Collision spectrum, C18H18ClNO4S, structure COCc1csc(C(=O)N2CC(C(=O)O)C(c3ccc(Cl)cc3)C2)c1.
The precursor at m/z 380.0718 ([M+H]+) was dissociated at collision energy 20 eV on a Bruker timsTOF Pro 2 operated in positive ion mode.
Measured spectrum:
+++ above 30% of base peak: 155.017 [C7H7O2S+] 380.072 [C18H19ClNO4S+]
++ 5-30%: 208.053 [C11H11ClNO+] 330.036 [C17H13ClNO2S+]
+ below 5%: 125.007 [C6H5OS+]
Collision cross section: 193.1
